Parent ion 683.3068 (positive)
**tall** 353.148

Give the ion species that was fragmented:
[2M+Na]+
Mass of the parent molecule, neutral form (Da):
330.1580
What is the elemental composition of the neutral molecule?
C18H22N2O4
Instrument:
Bruker timsTOF Pro 2
Which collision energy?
20 eV
Collision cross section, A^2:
257.1
